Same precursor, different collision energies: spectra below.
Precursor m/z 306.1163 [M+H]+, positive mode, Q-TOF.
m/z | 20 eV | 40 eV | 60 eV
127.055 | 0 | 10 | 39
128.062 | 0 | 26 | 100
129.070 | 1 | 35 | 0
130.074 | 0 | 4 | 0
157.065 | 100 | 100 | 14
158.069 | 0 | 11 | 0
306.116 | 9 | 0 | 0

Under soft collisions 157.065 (C11H9O+) leads; under hard collisions 128.062 (C10H8+) leads.
Dominant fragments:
157.065 C11H9O+; 129.070 C10H9+; 128.062 C10H8+; 127.055 C10H7+
Elemental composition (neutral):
C16H19NO3S
Translate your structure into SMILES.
CS(=O)(=O)C1CCN(C(=O)c2ccc3c(c2)CCC=C3)C1
